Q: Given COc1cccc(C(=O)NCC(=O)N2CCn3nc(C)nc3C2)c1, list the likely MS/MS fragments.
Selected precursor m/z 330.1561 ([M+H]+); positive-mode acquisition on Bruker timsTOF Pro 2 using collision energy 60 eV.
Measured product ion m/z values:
77.0396 <91> [C6H5+]
79.0551 <7> [C6H7+]
92.0265 <69>
107.0499 <100> [C7H7O+]
110.0725 <3> [C5H8N3+]
125.0601 <4>
135.0453 <67> [C8H7O2+]
137.0825 <3> [C6H9N4+]
139.0986 <7> [C6H11N4+]
Collision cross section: 174.4
